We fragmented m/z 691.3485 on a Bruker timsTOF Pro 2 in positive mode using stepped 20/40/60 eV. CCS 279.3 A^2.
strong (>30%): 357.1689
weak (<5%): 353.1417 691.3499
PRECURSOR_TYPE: [2M+Na]+
What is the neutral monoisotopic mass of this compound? 334.1794
Molecular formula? C20H22N4O
